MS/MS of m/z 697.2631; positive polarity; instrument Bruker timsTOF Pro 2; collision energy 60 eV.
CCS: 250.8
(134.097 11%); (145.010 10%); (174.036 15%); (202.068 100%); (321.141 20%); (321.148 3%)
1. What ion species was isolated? [2M+H]+
2. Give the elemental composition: C18H18F2N2O3
3. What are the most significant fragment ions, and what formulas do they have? 321.141 C17H19F2N2O2+; 174.036 C7H6F2NO2+; 145.010 C6H3F2O2+
4. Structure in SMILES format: O=C1NCCCN(C(=O)c2ccc(C(F)F)o2)C1Cc1ccccc1
5. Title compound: 3-benzyl-4-[5-(difluoromethyl)furan-2-carbonyl]-1,4-diazepan-2-one
